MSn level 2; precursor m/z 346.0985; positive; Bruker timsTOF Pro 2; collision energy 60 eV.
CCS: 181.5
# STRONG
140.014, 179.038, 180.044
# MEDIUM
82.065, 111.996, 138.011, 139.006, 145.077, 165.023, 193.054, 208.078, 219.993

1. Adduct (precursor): [M+H]+
2. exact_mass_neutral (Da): 345.0914
3. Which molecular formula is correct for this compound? C14H20ClN3O3S
4. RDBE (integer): 6
5. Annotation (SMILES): O=S(=O)(c1cnc(NCCCO)c(Cl)c1)N1CCCC2CC21
6. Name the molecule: 3-[(5-{2-azabicyclo[4.1.0]heptane-2-sulfonyl}-3-chloropyridin-2-yl)amino]propan-1-ol
